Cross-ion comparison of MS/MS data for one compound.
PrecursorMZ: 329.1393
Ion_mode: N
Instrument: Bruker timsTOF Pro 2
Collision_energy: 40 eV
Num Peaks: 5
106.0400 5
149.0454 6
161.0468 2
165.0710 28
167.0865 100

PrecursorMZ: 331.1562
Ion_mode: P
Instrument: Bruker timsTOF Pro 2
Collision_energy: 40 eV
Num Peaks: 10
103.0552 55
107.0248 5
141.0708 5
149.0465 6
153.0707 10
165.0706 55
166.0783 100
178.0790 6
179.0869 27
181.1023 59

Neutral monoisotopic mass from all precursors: 330.1466 from 329.1393 as [M-H]-, 330.1489 from 331.1562 as [M+H]+.
FORMULA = C20H18N4O
FRAGMENTS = from the [M+H]+ precursor, 181.1023 C14H13+, 179.0869 C14H11+, 166.0783 C13H10+, 165.0706 C13H9+, 103.0552 C8H7+
SMILES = Cc1noc2ncnc(NCC(c3ccccc3)c3ccccc3)c12
